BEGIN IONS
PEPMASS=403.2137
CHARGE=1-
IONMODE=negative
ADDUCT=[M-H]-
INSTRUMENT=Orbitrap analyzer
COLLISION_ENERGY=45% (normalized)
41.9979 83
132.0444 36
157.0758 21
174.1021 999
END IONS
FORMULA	C24H28N4O2
FRAGMENTS	41.9979 CNO-
SMILES	CC(C)CC(C(=O)NCCCc1nc2ccccc2[nH]1)N1Cc2ccccc2C1=O
